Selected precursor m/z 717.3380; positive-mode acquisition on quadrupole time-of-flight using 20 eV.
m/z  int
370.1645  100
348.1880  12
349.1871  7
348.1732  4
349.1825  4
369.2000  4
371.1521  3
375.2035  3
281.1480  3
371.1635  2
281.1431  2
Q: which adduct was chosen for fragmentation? [2M+Na]+. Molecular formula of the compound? C20H21N5O. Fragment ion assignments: 370.1645 C20H21N5NaO+. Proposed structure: C(=O)(c1ccc(-c2nc(C3CC3)n[nH]2)cc1)N1CCCC1c1ccc[nH]1.
